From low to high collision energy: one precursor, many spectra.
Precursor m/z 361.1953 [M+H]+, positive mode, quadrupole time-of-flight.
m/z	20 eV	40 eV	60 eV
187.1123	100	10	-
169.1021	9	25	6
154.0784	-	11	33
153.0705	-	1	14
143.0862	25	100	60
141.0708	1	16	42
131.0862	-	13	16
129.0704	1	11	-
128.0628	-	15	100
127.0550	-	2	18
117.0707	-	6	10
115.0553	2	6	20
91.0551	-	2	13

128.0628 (C10H8+) becomes the base peak at high energy, while 187.1123 (C13H15O+) holds that role at low energy.
FRAGMENTS: 187.1123 C13H15O+, 169.1021 C13H13+, 154.0784 C12H10+, 153.0705 C12H9+, 143.0862 C11H11+, 141.0708 C11H9+, 131.0862 C10H11+, 129.0704 C10H9+
FORMULA: C20H28N2O2S
SMILES: CCSC1(CNC(=O)NC2c3ccccc3CC23CCOCC3)CC1
